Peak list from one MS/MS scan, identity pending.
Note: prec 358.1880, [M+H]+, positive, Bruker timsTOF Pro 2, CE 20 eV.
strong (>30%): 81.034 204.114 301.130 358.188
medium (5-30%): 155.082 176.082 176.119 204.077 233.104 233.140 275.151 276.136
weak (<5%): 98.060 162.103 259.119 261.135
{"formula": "C18H23N5O3", "smiles": "Cn1nccc1C1C(NCC(=O)NCc2ccco2)CC(=O)N1C1CC1"}
